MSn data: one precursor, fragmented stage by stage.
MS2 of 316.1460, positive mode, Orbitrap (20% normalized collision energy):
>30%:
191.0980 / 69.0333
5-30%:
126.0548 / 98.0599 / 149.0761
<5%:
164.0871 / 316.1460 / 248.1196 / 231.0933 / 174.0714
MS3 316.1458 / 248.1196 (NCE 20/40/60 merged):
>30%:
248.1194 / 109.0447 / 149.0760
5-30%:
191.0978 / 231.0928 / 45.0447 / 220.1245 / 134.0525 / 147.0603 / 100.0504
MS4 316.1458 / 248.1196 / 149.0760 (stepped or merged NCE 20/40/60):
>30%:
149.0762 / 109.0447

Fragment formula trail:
C17H19FN3O2+, minus C4H4O gives C13H15FN3O+, minus C3H5N3O gives C10H10F+
1. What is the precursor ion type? [M+H]+
2. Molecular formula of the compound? C17H18FN3O2
3. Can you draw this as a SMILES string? Cc1ccc(F)cc1C1(c2noc(CNC(=O)C3CC3)n2)CC1
